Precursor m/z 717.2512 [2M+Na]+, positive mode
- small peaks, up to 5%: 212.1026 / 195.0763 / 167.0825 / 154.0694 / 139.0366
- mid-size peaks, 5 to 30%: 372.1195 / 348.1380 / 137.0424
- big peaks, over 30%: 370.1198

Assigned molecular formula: C17H21N3O3S
Which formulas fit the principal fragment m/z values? 370.1198 C17H21N3NaO3S+, 195.0763 C9H11N2O3+, 137.0424 C8H9S+
RDBE: 9
Detected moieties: amide, imide, urea, pyrrolidine, thiophene
Name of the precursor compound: 5-cyclopropyl-5-methyl-3-{2-oxo-2-[2-(thiophen-3-yl)pyrrolidin-1-yl]ethyl}imidazolidine-2,4-dione
Suggested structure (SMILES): CC1(C2CC2)NC(=O)N(CC(=O)N2CCCC2c2ccsc2)C1=O
MS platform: Bruker timsTOF Pro 2
Which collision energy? 60 eV
CCS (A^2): 257.4
